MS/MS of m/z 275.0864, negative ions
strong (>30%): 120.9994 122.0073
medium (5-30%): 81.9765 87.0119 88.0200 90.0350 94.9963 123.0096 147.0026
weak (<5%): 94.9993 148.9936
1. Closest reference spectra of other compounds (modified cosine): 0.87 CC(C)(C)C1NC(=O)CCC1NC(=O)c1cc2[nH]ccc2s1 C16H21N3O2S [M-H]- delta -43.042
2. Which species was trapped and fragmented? [M-H]-
3. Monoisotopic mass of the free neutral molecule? 276.0932
4. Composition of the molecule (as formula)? C14H16N2O2S
5. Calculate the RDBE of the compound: 8
6. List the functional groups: amide; thiophene
7. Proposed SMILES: c12ccsc1cc(C(=O)NC1CC13CCOCC3)[nH]2
8. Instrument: Bruker timsTOF Pro 2
9. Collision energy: 60 eV
10. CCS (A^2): 168.4
